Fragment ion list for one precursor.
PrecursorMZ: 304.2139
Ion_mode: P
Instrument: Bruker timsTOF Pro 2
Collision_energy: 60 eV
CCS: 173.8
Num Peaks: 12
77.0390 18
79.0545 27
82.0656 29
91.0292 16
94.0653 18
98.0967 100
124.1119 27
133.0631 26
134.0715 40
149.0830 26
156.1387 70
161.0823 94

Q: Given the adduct [M+H]+, what is the neutral mass? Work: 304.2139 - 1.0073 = 303.2066 Da.
A 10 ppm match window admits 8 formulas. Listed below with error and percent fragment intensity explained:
C16H25N5O +2.4 ppm, 100%
C14H30N3O2P -3.1 ppm, 80%
C15H29NO5 +6.8 ppm, 65%
Looks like C16H25N5O is the answer: fragments fit, +2.4 ppm, RDBE 7.
My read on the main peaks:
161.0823 C8H9N4+, loss of C8H17NO
156.1387 C9H18NO+, loss of C7H8N4
134.0715 C7H8N3+, loss of C9H18N2O
98.0967 C6H12N+, loss of C10H14N4O
82.0656 C5H8N+, loss of C11H18N4O
Match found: C16H25N5O / C(CN1CCC(CNc2nnc(C)c(C)c2C#N)CC1)OC
